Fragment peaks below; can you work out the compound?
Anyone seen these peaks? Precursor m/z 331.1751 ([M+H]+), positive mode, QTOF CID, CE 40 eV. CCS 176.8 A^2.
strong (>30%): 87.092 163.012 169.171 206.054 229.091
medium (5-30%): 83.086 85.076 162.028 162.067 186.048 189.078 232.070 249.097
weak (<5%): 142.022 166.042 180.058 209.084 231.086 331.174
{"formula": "C15H21F3N4O", "groups": "amide, tertiary amine, piperazine, imidazole, trifluoromethyl", "smiles": "O=C(c1nc[nH]c1C(F)(F)F)N1CCN(C2CCCCC2)CC1"}
